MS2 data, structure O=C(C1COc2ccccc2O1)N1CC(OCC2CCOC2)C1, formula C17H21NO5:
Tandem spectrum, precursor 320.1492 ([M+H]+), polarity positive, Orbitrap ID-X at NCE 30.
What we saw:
mz | RA | assignment
:--- | :--- | :---
43.0178 | 0.22 | C2H3O+
56.0494 | 0.30 | C3H6N+
57.0698 | 0.30 | C4H9+
67.0541 | 0.58 | C5H7+
83.0490 | 0.34 | C5H7O+
85.0646 | 1.00 | C5H9O+
135.0440 | 0.54 | C8H7O2+
320.1494 | 0.24 | C17H22NO5+
